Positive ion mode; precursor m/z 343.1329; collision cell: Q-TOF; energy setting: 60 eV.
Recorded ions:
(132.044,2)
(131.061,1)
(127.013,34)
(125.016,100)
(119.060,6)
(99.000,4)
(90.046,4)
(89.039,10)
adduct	[M+H]+
formula	C18H19ClN4O
smiles	O=C(NCCCn1cnc2ccccc21)NCc1ccccc1Cl
